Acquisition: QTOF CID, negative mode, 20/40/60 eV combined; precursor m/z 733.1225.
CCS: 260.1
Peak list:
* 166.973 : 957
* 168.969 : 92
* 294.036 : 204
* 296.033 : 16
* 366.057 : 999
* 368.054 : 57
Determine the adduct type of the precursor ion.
[2M-H]-
What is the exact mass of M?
367.0645
What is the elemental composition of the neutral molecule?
C17H18ClNO4S
MS2 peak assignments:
366.057 C17H17ClNO4S-; 294.036 C14H13ClNO2S-; 166.973 C8H4ClS-
Output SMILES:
O=C(O)CCN(C(=O)c1sc2ccccc2c1Cl)C1CCOCC1
